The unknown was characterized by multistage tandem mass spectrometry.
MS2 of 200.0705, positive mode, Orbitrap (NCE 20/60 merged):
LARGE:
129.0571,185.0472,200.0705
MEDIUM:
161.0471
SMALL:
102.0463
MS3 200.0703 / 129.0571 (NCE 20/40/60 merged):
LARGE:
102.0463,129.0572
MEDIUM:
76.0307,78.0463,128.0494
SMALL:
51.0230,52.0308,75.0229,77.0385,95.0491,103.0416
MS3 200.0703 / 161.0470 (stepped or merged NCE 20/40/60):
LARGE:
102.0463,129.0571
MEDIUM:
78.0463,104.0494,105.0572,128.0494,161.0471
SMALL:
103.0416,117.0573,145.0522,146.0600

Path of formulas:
C12H10NO2+, minus C3H3 gives C9H7NO2+
Q: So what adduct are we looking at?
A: [M+H]+
Q: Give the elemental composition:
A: C12H9NO2
Q: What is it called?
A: Dictamnine
Q: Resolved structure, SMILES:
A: O(C)c1c2ccccc2nc2occc12
